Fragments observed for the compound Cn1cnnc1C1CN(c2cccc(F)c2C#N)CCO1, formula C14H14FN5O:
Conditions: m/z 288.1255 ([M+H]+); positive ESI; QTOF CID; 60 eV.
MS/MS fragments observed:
tall, >30%: 149.052 / 122.040 / 163.067 / 147.037 / 135.048 / 95.029 | medium, 5-30%: 146.041 / 109.045 / 134.041 / 102.034 / 148.056 / 116.050 / 136.056 / 84.056 / 162.059 / 127.029
CCS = 158.5
